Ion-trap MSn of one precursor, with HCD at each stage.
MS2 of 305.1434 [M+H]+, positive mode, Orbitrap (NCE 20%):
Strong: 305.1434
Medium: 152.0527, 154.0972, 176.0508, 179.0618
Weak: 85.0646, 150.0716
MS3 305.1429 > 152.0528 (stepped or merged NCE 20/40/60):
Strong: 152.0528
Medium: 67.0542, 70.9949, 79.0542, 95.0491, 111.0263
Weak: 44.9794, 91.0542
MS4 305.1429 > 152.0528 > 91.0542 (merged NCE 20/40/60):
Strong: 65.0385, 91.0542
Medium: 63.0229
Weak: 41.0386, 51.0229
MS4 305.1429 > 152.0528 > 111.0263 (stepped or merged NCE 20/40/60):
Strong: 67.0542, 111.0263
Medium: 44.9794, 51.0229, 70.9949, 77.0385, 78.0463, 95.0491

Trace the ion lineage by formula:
C15H21N4OS+ -(C7H11N3O)-> C8H10NS+ -(CH3NS)-> C7H7+
C15H21N4OS+ -(C7H11N3O)-> C8H10NS+ -(C2H3N)-> C6H7S+
1. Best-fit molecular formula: C15H20N4OS
2. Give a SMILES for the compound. COc1nc(C)cc(N(C)Cc2nc3c(s2)CCCC3)n1
